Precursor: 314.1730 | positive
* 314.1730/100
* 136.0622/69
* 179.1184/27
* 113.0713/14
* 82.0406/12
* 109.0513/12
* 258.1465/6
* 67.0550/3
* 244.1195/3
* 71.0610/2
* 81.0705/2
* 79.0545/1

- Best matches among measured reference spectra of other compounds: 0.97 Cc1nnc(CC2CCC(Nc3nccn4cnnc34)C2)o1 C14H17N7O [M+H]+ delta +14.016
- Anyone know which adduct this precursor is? [M+H]+
- what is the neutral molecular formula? C15H19N7O
- MS2 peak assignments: 258.1465 C12H16N7+; 179.1184 C10H15N2O+; 136.0622 C5H6N5+; 113.0713 C5H9N2O+; 67.0550 C5H7+
- rdbe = 10
- Name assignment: N-[(1S,3R)-3-[(5-ethyl-1,3,4-oxadiazol-2-yl)methyl]cyclopentyl]-[1,2,4]triazolo[4,3-a]pyrazin-8-amine
- Assigned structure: CCc1nnc(CC2CCC(Nc3nccn4cnnc34)C2)o1
- Which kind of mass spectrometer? Bruker timsTOF Pro 2
- CE: 20/40/60 eV combined
- Collision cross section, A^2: 171.1
